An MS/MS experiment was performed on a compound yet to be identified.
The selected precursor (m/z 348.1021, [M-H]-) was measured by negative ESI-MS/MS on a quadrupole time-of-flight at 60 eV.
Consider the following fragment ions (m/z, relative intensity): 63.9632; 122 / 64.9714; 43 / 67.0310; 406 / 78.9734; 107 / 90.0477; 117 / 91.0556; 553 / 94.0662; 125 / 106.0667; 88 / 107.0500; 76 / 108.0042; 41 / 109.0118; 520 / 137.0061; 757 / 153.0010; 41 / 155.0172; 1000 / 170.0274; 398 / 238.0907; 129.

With [M-H]- as the ion type, we get M = 348.1021 + 1.0073 = 349.1094.
Entry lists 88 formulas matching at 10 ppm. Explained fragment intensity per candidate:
C16H19N3O4S -0.7 ppm, 100%
C11H20ClN7O2S +1.7 ppm, 100%
C10H20N7O3PS +2.2 ppm, 100%
C13H20FN3O5S -4.0 ppm, 100%
Parsimony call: C16H19N3O4S (-0.7 ppm, RDBE 9) beats C11H20ClN7O2S, which covers the fragments equally but needs more heteroatom kinds.
Assigned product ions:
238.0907 C12H16NO2S-, loss of C4H2N2O2
170.0274 C7H8NO2S-, loss of C9H10N2O2
155.0172 C7H7O2S-, loss of C9H11N3O2
137.0061 C7H5OS-, loss of C9H13N3O3
109.0118 C6H5S-, loss of C10H13N3O4
91.0556 C7H7-, loss of C9H11N3O4S
90.0477 C7H6-, loss of C9H12N3O4S
67.0310 C3H3N2-, loss of C13H15NO4S
63.9632 O2S-, loss of C16H18N3O2
Annotation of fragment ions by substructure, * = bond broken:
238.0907 *C1CCCN(S(=O)(=O)c2ccccc2C)C1
170.0274 *N(*)S(=O)(=O)c1ccccc1C
155.0172 *S(=O)(=O)c1ccccc1C
91.0556 *c1ccccc1C
The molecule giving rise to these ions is Cc1ccccc1S(=O)(=O)N1CCCC(n2cc(C(=O)O)cn2)C1 (C16H19N3O4S).
